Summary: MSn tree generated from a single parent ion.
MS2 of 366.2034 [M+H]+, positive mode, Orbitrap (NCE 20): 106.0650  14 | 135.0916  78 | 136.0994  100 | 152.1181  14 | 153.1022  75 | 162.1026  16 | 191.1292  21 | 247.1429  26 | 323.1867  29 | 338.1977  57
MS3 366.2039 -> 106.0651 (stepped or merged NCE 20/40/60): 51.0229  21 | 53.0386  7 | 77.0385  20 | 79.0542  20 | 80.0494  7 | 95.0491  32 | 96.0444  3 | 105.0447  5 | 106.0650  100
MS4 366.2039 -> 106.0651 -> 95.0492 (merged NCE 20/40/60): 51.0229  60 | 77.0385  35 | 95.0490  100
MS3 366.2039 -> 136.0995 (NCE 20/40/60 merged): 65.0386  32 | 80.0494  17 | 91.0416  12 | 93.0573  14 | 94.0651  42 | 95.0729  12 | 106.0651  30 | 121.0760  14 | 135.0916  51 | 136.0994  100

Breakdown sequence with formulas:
C19H24N7O+ -(C12H16N6O)-> C7H8N+
C19H24N7O+ -(C11H12N5O)-> C8H12N2+
Question: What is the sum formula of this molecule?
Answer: C19H23N7O
Question: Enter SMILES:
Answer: Cc1nnnn1C(Cc1ccccc1)C(=O)NCc1cccc(N(C)C)n1
